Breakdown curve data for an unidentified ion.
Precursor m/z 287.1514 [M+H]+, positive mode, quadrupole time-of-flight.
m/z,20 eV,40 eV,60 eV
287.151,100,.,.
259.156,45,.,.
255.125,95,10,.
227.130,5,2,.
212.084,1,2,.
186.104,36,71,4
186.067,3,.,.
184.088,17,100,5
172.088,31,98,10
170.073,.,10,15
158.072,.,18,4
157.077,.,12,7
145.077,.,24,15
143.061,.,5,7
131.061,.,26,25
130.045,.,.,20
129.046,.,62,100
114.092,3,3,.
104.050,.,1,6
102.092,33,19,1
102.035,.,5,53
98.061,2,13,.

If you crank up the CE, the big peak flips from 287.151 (C15H19N4O2+) to 129.046 (C8H5N2+).
Question: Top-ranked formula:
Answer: C15H18N4O2
Question: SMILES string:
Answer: n1c(N2CCN(CCOC)C(=O)C2)cnc2ccccc12
Question: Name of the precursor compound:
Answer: 1-(2-methoxyethyl)-4-(quinoxalin-2-yl)piperazin-2-one
